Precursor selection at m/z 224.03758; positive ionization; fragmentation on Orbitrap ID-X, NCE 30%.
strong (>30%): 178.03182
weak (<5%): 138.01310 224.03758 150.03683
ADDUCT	[M+H]+
CANDIDATE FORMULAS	C10H9NO3S (0.0 ppm), C8H11F2NS2 (+0.9 ppm), C8H3F2N5O (-1.2 ppm), C10H7ClFN3 (-4.3 ppm); 6 CHNOPSFCl formulas within 5 ppm
FORMULA	C10H9NO3S
FRAGMENTS	178.03182 C9H8NOS+; 150.03683 C8H8NS+
SMILES	Cc1sc(CC(=O)O)nc1-c1ccco1
